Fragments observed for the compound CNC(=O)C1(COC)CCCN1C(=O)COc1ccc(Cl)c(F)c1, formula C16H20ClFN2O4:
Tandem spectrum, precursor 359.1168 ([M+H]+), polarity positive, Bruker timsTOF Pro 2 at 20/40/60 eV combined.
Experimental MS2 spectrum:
strong (>30%): 300.081 [C14H16ClFNO3+]
medium (5-30%): 114.092 [C6H12NO+] 327.092 [C15H17ClFN2O3+] 124.076 159.002 [C7H5ClFO+] 128.991 [C6H3ClF+] 272.086 [C13H16ClFNO2+] 97.089 [C6H11N+] 328.086 112.076 [C6H10NO+] 131.007 [C6H5ClF+] 96.081 [C6H10N+]
CCS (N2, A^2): 175.2
